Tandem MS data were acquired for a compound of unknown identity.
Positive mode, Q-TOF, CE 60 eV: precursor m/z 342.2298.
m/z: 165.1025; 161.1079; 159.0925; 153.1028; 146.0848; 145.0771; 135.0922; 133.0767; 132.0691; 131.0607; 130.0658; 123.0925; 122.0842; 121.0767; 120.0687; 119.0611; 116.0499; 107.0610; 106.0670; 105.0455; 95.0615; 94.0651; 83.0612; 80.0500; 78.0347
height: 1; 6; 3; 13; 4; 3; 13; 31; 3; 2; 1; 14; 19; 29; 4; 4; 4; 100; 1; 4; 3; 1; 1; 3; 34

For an [M+H]+ ion, the uncharged species has mass 342.2298 - 1.0073 = 341.2225 Da.
17 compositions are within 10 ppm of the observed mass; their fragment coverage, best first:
C19H27N5O +2.8 ppm, 100%
C16H28FN5O2 -0.5 ppm, 96%
C17H32N3O2P -2.0 ppm, 95%
Since C19H27N5O explains more fragment intensity than any rival, it was chosen (+2.8 ppm, RDBE 9).
Which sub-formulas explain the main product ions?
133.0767 C8H9N2+, loss of C11H19N3O
122.0842 C7H10N2+, loss of C12H18N3O
121.0767 C7H9N2+, loss of C12H19N3O
107.0610 C6H7N2+, loss of C13H21N3O
78.0347 C5H4N+, loss of C14H24N4O
Explained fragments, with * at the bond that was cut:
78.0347 *c1ccccn1
Compound: Cn1ccnc1C1OCCC1CNC1CCN(c2ccccn2)CC1; Formula: C19H27N5O
